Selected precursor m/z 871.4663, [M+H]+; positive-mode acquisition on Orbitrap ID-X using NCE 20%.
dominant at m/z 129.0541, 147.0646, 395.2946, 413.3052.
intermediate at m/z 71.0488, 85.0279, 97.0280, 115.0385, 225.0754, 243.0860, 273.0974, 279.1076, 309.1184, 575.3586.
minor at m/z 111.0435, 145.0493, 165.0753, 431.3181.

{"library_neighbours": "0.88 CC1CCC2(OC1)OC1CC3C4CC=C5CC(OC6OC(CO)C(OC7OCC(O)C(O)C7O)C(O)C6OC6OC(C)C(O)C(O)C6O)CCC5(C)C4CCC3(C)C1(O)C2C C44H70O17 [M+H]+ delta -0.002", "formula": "C44H70O17", "precursor_ion": "C44H71O17+", "class": "Lipids and lipid-like molecules > Steroids and steroid derivatives", "smiles": "C1(O)C(O)C(C)OC(OC2C(OC3CCC4(C)C(=CCC5C4CCC4(C)C5CC5OC6(CCC(C)CO6)C(C)C54O)C3)OC(CO)C(OC3OC(CO)C(O)C3O)C2O)C1O", "name": "PolyphyllinH"}
